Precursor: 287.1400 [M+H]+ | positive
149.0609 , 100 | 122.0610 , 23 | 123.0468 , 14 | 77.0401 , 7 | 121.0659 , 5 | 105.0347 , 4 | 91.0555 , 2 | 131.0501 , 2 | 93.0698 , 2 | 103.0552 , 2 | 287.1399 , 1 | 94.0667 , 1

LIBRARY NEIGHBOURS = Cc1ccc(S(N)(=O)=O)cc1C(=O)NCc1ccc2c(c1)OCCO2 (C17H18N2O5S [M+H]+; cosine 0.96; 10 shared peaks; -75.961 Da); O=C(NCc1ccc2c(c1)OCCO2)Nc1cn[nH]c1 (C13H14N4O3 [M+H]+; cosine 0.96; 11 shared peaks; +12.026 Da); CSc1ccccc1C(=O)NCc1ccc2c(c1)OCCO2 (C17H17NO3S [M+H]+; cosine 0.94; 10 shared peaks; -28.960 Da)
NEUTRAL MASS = 286.1317
CANDIDATE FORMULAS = C16H18N2O3 (+3.4 ppm), C12H22F3O2P (+6.2 ppm), C11H24FO5P (-6.3 ppm), C11H18F4N2O2 (+8.0 ppm), C9H15FN8O2 (+8.8 ppm); 30 CHNOPSFCl formulas within 10 ppm
FORMULA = C16H18N2O3
PRECURSOR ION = C16H19N2O3+
FRAGMENTS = 149.0609 C9H9O2+, 123.0468 C7H7O2+, 122.0610 C7H8NO+
DIAGNOSTIC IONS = 91.0555 = benzyl/tropylium, 77.0401 = phenyl
SMILES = Cc1cc(C)c(C(=O)NCc2ccc3c(c2)OCCO3)[nH]1
INSTRUMENT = Bruker timsTOF Pro 2
COLLISION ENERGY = 20/40/60 eV combined
